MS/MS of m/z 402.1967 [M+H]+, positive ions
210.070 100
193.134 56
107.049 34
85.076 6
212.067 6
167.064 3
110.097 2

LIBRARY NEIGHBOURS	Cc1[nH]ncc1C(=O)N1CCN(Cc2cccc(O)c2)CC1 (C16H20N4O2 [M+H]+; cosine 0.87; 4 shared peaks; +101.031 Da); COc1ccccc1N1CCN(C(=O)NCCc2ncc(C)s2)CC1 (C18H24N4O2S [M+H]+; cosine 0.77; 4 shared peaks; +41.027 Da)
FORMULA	C20H27N5O2S
FRAGMENTS	210.070 C9H12N3OS+; 193.134 C11H17N2O+; 107.049 C7H7O+; 85.076 C4H9N2+
RDBE	10
SMILES	O=C(Nc1nnc(C2CCCCC2)s1)N1CCN(Cc2cccc(O)c2)CC1
INSTRUMENT	Bruker timsTOF Pro 2
COLLISION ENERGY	40 eV
CCS	212.4
